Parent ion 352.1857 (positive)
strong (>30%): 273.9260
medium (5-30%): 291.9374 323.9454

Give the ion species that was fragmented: [M+Na]+
Suggest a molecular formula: C16H23N7O
What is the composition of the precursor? C16H23N7NaO+
Instrument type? Orbitrap ID-X
Collision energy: 15% (normalized)
